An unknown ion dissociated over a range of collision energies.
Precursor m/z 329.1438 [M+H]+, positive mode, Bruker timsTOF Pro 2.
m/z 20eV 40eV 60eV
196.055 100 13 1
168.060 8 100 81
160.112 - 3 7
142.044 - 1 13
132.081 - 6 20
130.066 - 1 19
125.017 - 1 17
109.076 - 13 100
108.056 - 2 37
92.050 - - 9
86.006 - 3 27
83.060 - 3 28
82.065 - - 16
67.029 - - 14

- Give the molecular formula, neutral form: C17H20N4OS
- SMILES: Cc1cc(N)nc(SC(C)C(=O)N2CCc3ccccc3C2)n1
